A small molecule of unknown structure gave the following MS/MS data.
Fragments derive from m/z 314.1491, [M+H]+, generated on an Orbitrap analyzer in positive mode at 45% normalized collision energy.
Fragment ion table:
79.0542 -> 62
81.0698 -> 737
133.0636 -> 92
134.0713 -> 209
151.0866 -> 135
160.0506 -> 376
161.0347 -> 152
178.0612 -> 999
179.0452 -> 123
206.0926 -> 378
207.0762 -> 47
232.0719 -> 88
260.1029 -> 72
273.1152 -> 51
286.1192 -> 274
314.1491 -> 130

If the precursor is [M+H]+, then M = 314.1491 - 1.0073 = 313.1418 Da.
How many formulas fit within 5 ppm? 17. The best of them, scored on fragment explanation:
C13H23F3NO2P -0.1 ppm, 87%
C12H20ClN7O +0.1 ppm, 89%
C11H20N7O2P +0.7 ppm, 88%
C17H19N3O3 -2.6 ppm, 99%
C10H19N9OS -4.8 ppm, 97%
Most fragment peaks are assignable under C17H19N3O3, so it is kept (-2.6 ppm, RDBE 10).
Fragment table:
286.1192 C15H16N3O3+, loss of ethylene (C2H4)
232.0719 C11H10N3O3+, loss of C6H10
206.0926 C10H12N3O2+, loss of C7H8O
178.0612 C8H8N3O2+, loss of C9H12O
161.0347 C8H5N2O2+, loss of C9H15NO
160.0506 C8H6N3O+, loss of C9H14O2
134.0713 C7H8N3+, loss of C10H12O3
133.0636 C7H7N3+, loss of C10H13O3
81.0698 C6H9+, loss of C11H11N3O3
Parts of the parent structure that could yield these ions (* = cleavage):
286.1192 *OC(=O)c1cnn2ccc(NC(=O)C3CC=CCC3)cc12
232.0719 *C(=O)Nc1ccn2ncc(C(=O)OCC)c2c1
206.0926 *Nc1ccn2ncc(C(=O)OCC)c2c1
178.0612 *Nc1ccn2ncc(C(=O)O*)c2c1
Assigned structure CCOC(=O)c1cnn2ccc(NC(=O)C3CC=CCC3)cc12; molecular formula C17H19N3O3.
